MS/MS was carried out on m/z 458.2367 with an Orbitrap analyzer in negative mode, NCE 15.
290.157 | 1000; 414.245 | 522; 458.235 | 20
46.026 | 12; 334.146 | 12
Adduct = [M-H]-
Formula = C26H37NO4S
Fragments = 290.157 C17H24NOS-
Groups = carboxylic acid; amide; methoxy; thiophene
Smiles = COC1CCC(N(C(=O)C2CCC(C)CC2)c2cc(C3=CCCCC3)sc2C(=O)O)CC1
